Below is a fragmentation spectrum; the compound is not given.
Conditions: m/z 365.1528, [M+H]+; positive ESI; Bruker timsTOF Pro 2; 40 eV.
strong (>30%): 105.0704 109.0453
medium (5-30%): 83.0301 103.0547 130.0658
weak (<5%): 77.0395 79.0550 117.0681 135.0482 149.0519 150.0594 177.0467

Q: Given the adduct [M+H]+, what is the neutral mass? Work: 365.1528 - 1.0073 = 364.1455 Da.
10 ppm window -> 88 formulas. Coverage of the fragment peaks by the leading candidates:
C16H18F2N6O2 -1.1 ppm, 99%
C11H19ClF2N10 +1.2 ppm, 99%
C19H17FN6O +2.0 ppm, 99%
The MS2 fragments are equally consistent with C19H17FN6O and with C16H18F2N6O2; C19H17FN6O is the formula (+2.0 ppm, RDBE 14).
Peak-by-peak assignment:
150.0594 C8H7FN2+, loss of C11H11N4O
109.0453 C7H6F+, loss of C12H12N6O; fluorobenzyl
105.0704 C8H9+, loss of C11H9FN6O
103.0547 C8H7+, loss of C11H11FN6O
The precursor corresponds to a C19H17FN6O species with structure C(c1nc(Cc2cccc(F)c2)no1)n1nnc(Cc2ccc(C)cc2)n1.
Closely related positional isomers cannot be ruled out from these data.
